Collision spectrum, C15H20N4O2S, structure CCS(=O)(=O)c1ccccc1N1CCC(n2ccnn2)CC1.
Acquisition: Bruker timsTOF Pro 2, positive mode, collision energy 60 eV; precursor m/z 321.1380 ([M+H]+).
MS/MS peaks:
# dominant
80.0501 [C5H6N+], 92.0499 [C6H6N+], 104.0499 [C7H6N+], 109.0109 [C6H5S+], 119.0369, 124.0218 [C6H6NS+], 130.0657 [C9H8N+], 134.0063 [C7H4NS+], 136.0215 [C7H6NS+]
# intermediate
90.0345 [C6H4N+], 93.0573 [C6H7N+], 97.0110 [C5H5S+], 117.0579 [C8H7N+], 118.0645 [C8H8N+], 140.0169 [C6H6NOS+], 144.0811 [C10H10N+], 148.0222 [C8H6NS+], 149.0296 [C8H7NS+], 152.0169 [C7H6NOS+], 158.0965 [C11H12N+]
